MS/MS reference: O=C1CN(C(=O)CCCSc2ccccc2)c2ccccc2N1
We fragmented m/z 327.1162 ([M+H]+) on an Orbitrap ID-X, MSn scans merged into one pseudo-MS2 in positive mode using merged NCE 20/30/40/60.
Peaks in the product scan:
**Abundant [> 30 %]** 69.0333 [C4H5O+],119.0602 [C7H7N2+],147.0551 [C8H7N2O+],179.0525 [C10H11OS+],217.0973 [C12H13N2O2+]
**Less abundant [5–30 %]** 41.0386 [C3H5+],44.9793 [CHS+],65.0385,92.0493 [C6H6N+],109.0105 [C6H5S+],121.0757 [C7H9N2+],123.0261 [C7H7S+],135.0261 [C8H7S+],137.0418 [C8H9S+],151.0575 [C9H11S+],216.0479 [C12H10NOS+]
**Low abundance [≤ 5 %]** 188.0529 [C11H10NS+]
